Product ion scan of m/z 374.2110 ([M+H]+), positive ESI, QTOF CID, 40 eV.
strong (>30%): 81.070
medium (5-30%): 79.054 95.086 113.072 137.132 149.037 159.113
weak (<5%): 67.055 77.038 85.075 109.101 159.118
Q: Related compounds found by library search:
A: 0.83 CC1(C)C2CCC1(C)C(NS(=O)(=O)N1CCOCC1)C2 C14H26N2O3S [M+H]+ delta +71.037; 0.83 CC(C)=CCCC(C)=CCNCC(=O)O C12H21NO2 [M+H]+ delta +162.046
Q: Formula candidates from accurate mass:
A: C17H31N3O4S (+0.5 ppm), C17H28F5NO2 (-0.8 ppm), C17H29ClFN5O (-2.0 ppm), C19H32ClNO4 (+4.7 ppm); 51 CHNOPSFCl formulas within 10 ppm
Q: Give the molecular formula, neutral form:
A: C17H31N3O4S
Q: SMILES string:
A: CC1(C)C2CCC1(C)C(NS(=O)(=O)N1CCN(C(=O)OCC)CC1)C2
Q: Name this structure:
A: ethyl 4-({1,7,7-trimethylbicyclo[2.2.1]heptan-2-yl}sulfamoyl)piperazine-1-carboxylate
